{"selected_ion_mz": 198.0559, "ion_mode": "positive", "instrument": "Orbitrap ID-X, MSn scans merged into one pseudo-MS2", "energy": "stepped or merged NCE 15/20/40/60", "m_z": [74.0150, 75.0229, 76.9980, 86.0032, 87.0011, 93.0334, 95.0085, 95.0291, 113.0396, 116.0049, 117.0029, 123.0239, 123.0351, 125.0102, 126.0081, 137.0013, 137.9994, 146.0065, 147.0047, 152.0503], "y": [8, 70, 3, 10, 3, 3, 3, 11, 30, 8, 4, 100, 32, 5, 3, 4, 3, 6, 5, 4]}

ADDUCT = [M+H]+
FORMULA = C9H8FNO3
NEUTRAL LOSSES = CH2O2 (formic acid (or H2O + CO)) to 152.0503, C2H5NO2 (glycine) to 123.0239
SMILES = Fc1ccccc1C(=O)NCC(=O)O
